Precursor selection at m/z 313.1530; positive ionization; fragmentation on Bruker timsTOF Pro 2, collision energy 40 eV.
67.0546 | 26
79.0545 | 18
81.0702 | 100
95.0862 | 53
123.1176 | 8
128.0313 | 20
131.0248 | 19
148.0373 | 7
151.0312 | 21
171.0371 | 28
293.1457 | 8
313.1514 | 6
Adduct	[M+H]+
Formula	C16H19F3N2O
Precursor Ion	C16H20F3N2O+
Fragments	171.0371 C7H5F2N2O+, 151.0312 C7H4FN2O+, 95.0862 C7H11+, 81.0702 C6H9+, 67.0546 C5H7+
Smiles	O=C(NCCC1CC2CCC1C2)c1cccnc1C(F)(F)F
